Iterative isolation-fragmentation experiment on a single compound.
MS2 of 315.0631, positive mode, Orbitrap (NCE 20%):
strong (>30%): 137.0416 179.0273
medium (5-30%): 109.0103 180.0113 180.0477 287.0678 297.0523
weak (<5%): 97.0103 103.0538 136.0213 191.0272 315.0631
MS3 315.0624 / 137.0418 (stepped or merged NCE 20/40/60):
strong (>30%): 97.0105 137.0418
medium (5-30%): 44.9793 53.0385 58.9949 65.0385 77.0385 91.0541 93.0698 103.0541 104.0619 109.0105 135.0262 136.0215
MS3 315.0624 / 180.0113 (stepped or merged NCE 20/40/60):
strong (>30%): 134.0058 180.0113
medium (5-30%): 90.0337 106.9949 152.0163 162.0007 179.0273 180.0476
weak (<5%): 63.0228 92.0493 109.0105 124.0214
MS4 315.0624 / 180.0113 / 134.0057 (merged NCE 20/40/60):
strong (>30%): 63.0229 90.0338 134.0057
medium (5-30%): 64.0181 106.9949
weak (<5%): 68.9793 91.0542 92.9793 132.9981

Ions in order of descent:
C16H15N2OS2+, minus C8H6N2OS gives C8H9S+
How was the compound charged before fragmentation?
[M+H]+
Formula:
C16H14N2OS2
What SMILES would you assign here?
O=C(NCC1(c2ccsc2)CC1)c1nc2ccccc2s1
